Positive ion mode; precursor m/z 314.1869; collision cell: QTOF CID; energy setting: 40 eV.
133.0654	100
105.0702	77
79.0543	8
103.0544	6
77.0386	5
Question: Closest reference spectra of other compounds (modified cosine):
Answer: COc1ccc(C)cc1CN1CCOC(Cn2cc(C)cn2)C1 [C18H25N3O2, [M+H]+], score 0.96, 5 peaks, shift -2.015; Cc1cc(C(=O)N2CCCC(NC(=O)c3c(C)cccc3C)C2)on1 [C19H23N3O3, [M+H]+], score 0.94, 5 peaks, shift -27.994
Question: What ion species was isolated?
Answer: [M+H]+
Question: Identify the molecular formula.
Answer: C18H23N3O2
Question: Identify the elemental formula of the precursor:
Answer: C18H24N3O2+
Question: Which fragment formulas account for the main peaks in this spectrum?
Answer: 133.0654 C9H9O+, 105.0702 C8H9+, 103.0544 C8H7+
Question: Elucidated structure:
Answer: Cc1cc(C)cc(C(=O)NC(c2nc(C3CC3)no2)C(C)C)c1
